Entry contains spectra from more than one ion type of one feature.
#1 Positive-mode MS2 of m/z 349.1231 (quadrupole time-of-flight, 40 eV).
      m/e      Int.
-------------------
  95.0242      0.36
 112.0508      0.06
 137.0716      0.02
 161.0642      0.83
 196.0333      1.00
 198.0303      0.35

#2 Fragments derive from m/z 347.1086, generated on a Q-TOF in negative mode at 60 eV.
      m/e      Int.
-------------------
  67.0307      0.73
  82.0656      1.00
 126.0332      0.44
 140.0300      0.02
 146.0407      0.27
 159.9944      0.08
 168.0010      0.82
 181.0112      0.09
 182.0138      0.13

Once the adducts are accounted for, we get 348.1158 from 349.1231 as [M+H]+; 348.1159 from 347.1086 as [M-H]-.
Q: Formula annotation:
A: C17H18ClFN4O
Q: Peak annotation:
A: from the [M+H]+ precursor, 196.0333 C10H8ClFN+, 161.0642 C10H8FN+, 112.0508 C4H6N3O+, 95.0242 C4H3N2O+
Q: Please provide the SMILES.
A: CCCn1nccc1C(=O)NCCc1c[nH]c2cc(F)c(Cl)cc12
